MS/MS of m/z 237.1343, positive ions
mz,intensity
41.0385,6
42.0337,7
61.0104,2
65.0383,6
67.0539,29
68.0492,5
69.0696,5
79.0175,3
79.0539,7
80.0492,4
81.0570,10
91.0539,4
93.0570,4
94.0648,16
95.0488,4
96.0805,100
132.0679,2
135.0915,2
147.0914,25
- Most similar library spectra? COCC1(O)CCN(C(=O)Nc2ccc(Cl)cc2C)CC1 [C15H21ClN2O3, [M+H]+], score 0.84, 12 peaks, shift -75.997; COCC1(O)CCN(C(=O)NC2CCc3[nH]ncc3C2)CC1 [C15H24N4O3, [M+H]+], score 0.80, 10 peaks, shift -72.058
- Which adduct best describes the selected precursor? [M+H]+
- Which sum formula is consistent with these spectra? C11H16N4O2
- Identify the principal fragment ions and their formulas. 147.0914 C9H11N2+, 96.0805 C6H10N+, 94.0648 C6H8N+, 81.0570 C5H7N+, 79.0539 C6H7+, 67.0539 C5H7+, 42.0337 C2H4N+, 41.0385 C3H5+
- Proposed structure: NC(=O)c1cc2n(n1)CC1(CCNCC1)OC2
- Instrument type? Orbitrap ID-X
- Collision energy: 60% (normalized)
